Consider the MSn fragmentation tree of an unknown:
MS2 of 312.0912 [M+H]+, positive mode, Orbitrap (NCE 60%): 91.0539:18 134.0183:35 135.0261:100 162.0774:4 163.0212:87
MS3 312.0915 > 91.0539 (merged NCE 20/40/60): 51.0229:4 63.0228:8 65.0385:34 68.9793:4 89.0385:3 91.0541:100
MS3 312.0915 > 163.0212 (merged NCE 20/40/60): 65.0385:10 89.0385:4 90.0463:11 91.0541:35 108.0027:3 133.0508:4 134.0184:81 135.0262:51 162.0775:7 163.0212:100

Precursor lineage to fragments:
C15H14N5OS+ -(C6H7N5)-> C9H7OS+
Q: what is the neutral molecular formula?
C15H13N5OS
SMILES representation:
Cn1ncc2c(NCc3cc(-c4ccoc4)cs3)ncnc21
